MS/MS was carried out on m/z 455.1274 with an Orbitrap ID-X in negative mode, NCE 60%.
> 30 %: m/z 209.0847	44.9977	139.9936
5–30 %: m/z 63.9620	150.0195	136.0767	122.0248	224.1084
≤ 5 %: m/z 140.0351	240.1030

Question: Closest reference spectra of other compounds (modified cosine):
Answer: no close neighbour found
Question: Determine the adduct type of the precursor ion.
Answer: [M+HCOO]-
Question: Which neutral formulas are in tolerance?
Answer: C10H22F3N6O6P (+0.3 ppm), C25H18F4O (-0.4 ppm), C22H22N2O4S (-2.0 ppm), C13H22F4N2O8 (-5.0 ppm); 101 CHNOPSFCl formulas within 5 ppm
Question: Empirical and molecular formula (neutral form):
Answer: C22H22N2O4S
Question: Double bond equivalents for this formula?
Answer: 13
Question: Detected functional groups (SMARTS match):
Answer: amide; methoxy; aniline nitrogen; sulfonamide; benzene ring
Question: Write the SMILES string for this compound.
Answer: COc1ccccc1N(C)S(=O)(=O)c1ccc(C(=O)NCc2ccccc2)cc1
